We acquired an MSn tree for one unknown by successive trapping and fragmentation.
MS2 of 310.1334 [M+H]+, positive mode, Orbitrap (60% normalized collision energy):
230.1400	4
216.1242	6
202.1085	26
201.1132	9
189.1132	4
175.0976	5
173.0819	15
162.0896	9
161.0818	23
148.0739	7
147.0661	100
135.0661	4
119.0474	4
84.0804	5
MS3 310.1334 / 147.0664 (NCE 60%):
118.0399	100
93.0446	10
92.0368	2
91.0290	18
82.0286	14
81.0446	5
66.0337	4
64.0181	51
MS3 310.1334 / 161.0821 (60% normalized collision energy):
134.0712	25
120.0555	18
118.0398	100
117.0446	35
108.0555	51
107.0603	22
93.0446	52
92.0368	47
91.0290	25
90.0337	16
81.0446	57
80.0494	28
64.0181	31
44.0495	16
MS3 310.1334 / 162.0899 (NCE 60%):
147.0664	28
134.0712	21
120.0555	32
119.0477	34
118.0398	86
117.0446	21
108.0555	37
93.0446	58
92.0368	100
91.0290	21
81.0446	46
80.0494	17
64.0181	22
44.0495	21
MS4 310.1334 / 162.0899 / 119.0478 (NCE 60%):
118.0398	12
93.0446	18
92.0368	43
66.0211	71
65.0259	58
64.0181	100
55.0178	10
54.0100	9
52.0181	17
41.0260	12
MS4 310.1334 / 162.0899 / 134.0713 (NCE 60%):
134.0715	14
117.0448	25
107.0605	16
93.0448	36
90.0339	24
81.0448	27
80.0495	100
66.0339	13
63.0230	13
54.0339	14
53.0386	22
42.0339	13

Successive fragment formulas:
C13H20N5O2S+, minus C6H13NO2S gives C7H7N4+
C13H20N5O2S+, minus C5H11NO2S gives C8H9N4+
C13H20N5O2S+, minus C5H10NO2S gives C8H10N4+, minus C2H5N gives C6H5N3+
C13H20N5O2S+, minus C5H10NO2S gives C8H10N4+, minus CH2N gives C7H8N3+
1. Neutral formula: C13H19N5O2S
2. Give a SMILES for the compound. CN(C1CCN(c2ncnc3[nH]ccc23)CC1)S(C)(=O)=O
